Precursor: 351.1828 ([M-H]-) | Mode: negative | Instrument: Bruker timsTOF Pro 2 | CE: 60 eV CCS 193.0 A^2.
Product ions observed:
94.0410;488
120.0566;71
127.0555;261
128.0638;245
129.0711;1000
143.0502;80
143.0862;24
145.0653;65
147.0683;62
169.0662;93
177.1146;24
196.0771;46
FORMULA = C20H24N4O2
SMILES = O=C(NC1CCN(c2ncccn2)CC1)C1(O)CCc2ccccc2C1
